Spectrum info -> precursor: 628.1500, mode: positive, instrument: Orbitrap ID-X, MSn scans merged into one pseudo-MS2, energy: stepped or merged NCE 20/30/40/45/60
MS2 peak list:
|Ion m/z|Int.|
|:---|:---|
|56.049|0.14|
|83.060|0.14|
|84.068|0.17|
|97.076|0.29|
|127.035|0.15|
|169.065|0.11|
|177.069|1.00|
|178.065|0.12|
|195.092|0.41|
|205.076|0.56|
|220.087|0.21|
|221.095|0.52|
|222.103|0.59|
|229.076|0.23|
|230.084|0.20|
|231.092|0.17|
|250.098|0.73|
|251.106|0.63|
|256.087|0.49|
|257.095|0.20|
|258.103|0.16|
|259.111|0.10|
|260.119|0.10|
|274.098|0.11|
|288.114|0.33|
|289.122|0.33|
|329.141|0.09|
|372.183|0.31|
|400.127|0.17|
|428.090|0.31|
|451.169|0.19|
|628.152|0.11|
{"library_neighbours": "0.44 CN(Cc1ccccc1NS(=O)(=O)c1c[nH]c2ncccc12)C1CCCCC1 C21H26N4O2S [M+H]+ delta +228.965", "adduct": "[M+H]+", "neutral_mass": "627.1422", "formula": "C29H27F2N5O5S2", "groups": "methoxy; tertiary amine; sulfonamide; benzene ring; pyridine; piperazine; aryl fluoride", "smiles": "COc1ncc(-c2ccc3nccc(C#CCN4CCN(S(C)(=O)=O)CC4)c3c2)cc1NS(=O)(=O)c1ccc(F)cc1F"}
